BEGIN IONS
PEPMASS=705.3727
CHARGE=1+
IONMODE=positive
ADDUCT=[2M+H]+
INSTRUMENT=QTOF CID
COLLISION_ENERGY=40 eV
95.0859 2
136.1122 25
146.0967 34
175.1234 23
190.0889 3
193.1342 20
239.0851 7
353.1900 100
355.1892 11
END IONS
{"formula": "C18H28N2O3S", "smiles": "Cc1cc(C)c(NC(=O)CNS(=O)(=O)CC2CCCCC2)c(C)c1"}
